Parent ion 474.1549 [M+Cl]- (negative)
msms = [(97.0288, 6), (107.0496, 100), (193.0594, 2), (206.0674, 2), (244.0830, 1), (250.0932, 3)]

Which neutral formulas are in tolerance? C11H29F3N9O2PS (+0.1 ppm), C22H25N5O5 (-0.2 ppm), C25H30ClN3S (+1.4 ppm), C18H32F2N3O3PS (-3.4 ppm); 74 CHNOPSFCl formulas within 5 ppm. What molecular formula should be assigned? C22H25N5O5. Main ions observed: 107.0496 C7H7O-. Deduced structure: Cc1ccccc1OCC(O)Cn1c(NCc2ccco2)nc2c1c(=O)n(C)c(=O)n2C. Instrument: Orbitrap ID-X. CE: NCE 60%.
